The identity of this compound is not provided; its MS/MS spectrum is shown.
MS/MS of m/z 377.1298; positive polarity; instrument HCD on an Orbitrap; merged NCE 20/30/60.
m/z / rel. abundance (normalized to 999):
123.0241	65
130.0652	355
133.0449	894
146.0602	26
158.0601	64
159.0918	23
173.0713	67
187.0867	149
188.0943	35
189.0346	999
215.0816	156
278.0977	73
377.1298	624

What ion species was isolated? [M+H]+. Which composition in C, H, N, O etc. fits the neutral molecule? C22H17FN2O3. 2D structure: c1cc(F)ccc1-c1ccc(C(=O)N(C)Cc2cc(=O)[nH]c3ccccc23)o1.
